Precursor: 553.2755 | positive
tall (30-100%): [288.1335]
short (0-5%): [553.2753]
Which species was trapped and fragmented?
[2M+Na]+
Identify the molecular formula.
C13H19N3O3
Instrument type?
Bruker timsTOF Pro 2
Which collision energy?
stepped 20/40/60 eV
CCS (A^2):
244.1
